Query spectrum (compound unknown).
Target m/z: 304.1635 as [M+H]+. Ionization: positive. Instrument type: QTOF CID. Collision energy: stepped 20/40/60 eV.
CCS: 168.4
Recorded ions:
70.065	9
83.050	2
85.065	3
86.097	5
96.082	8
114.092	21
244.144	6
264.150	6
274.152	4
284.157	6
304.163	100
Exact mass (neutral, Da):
303.1558
Identify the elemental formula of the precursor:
C14H21F3N3O+
Which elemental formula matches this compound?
C14H20F3N3O
In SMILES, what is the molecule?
CC1OCCC1NCC1CCc2nc(C(F)(F)F)cn2C1
